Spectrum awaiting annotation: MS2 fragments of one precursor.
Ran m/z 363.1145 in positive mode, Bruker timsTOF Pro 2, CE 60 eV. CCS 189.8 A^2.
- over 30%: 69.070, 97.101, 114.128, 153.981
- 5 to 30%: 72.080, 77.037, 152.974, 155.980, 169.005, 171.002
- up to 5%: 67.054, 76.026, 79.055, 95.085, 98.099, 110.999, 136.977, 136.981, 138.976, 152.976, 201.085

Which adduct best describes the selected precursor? [M+H]+. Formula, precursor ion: C15H24ClN2O4S+. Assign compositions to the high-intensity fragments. 169.005 C8H6ClO2+; 153.981 C7H3ClO2+; 114.128 C7H16N+; 97.101 C7H13+; 72.080 C4H10N+. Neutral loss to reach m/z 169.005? C7H18N2O2S. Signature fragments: 77.037 = phenyl. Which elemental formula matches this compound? C15H23ClN2O4S. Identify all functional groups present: ester; methoxy; primary amine; sulfonamide; benzene ring; aryl chloride. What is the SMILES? COC(=O)c1cc(Cl)cc(S(=O)(=O)NC(C)(CN)CC(C)C)c1.
